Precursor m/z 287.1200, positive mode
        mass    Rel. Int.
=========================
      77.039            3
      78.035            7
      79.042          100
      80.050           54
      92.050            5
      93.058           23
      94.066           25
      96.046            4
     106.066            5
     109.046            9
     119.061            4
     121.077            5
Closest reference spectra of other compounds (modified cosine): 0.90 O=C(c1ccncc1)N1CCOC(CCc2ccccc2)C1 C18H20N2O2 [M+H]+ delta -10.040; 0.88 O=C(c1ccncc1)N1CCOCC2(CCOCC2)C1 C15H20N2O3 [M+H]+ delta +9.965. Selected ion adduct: [M+H]+. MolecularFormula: C16H15FN2O2. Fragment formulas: 121.077 C7H9N2+, 119.061 C7H7N2+, 109.046 C7H6F+. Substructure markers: 109.046 = fluorobenzyl. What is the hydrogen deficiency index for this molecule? 10. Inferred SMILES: c1cnccc1C(=O)N1CCOC(c2ccc(F)cc2)C1. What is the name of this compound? 2-(4-fluorophenyl)-4-(pyridine-4-carbonyl)morpholine. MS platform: Bruker timsTOF Pro 2. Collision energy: 60 eV. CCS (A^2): 174.2.
